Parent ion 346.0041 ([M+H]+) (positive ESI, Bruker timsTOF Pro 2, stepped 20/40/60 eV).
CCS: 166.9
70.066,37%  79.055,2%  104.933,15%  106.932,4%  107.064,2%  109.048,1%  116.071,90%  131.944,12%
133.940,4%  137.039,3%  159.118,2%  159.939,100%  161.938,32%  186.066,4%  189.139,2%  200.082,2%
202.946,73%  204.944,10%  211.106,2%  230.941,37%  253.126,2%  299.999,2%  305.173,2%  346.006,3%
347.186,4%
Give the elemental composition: C11H12BrN3O5. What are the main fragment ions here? 230.941 C6H4BrN2O3+, 202.946 C5H4BrN2O2+, 116.071 C5H10NO2+, 70.066 C4H8N+. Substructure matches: carboxylic acid, amide, pyrrolidine, pyrimidine, aryl bromide. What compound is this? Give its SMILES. O=C(O)C1CCCN1C(=O)Cn1cc(Br)c(=O)[nH]c1=O. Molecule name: (2R)-1-[2-(5-bromo-2,4-dioxo-1,2,3,4-tetrahydropyrimidin-1-yl)acetyl]pyrrolidine-2-carboxylic acid.
